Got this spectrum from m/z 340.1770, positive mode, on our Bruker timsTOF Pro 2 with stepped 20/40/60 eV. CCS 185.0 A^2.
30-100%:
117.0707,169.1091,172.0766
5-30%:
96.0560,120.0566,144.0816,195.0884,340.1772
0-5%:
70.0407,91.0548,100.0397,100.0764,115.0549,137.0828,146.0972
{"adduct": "[M+H]+", "formula": "C18H21N5O2", "smiles": "COC1CC(c2ncn[nH]2)N(C(=O)c2cc3c(C)cc(C)cc3[nH]2)C1"}
